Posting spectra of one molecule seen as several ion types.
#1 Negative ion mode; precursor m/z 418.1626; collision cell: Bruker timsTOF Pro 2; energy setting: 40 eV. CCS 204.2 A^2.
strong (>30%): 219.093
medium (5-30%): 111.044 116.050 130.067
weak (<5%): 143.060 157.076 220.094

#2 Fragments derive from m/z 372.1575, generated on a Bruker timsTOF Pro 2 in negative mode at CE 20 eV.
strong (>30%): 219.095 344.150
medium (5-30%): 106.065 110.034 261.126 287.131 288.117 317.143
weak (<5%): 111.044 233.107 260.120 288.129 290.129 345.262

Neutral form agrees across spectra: 373.1644 from 418.1626 as [M+HCOO]-; 373.1648 from 372.1575 as [M-H]-.
Give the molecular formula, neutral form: C20H19N7O
Q: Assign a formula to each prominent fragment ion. from the [M-H]- precursor, 290.129 C18H16N3O-; 260.120 C17H14N3-
Predicted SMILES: n1c(-c2ccccc2)c(CN(C)C(=O)Cn2cnnn2)cn1-c1ccccc1
Any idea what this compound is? N-[(1,3-diphenyl-1H-pyrazol-4-yl)methyl]-N-methyl-2-(1H-1,2,3,4-tetrazol-1-yl)acetamide
